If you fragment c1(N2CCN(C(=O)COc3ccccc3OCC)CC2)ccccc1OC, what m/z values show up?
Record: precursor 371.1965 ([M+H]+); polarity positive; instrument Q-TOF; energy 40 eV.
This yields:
121.052  15% C7H7NO+
134.060  63% C8H8NO+
136.076  100% C8H10NO+
149.084  46% C9H11NO+
150.091  48% C9H12NO+
162.092  29% C10H12NO+
190.110  24% C11H14N2O+
193.134  20% C11H17N2O+
